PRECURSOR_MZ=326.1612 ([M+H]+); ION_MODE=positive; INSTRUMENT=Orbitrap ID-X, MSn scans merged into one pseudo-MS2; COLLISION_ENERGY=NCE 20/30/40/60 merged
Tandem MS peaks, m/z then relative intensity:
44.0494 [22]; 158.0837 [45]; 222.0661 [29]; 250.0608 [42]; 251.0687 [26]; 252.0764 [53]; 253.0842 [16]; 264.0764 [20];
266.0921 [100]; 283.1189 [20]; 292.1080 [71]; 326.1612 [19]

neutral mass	325.1539
candidate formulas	C17H19N5O2 (+0.1 ppm), C9H20F5N5O2 (+0.6 ppm), C12H22F3N5S (-2.7 ppm); 16 CHNOPSFCl formulas within 5 ppm
formula	C17H19N5O2
precursor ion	C17H20N5O2+
rdbe	11
groups	ketone; primary amine; aniline nitrogen; benzene ring; pyridine
smiles	NCCNc1ccc(NCCN)c2c1C(=O)c1ccncc1C2=O
name	Pixantrone
